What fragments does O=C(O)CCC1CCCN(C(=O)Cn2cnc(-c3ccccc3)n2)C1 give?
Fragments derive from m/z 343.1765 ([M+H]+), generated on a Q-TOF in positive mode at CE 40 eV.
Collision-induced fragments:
170.118:1000 / 140.108:789 / 156.103:705 / 96.081:629 / 138.092:261 / 131.061:251 / 110.097:206 / 325.168:204 / 152.108:156 / 94.065:155 / 158.072:153 / 186.067:124
